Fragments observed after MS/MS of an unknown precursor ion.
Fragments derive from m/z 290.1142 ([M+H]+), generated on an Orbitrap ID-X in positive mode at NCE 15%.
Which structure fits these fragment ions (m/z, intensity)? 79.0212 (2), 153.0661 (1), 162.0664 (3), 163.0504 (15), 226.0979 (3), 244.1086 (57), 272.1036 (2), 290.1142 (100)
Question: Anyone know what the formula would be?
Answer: C14H15N3O4
Question: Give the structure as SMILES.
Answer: O=C(NC1(C(=O)O)CCOCC1)c1cn2ccccc2n1
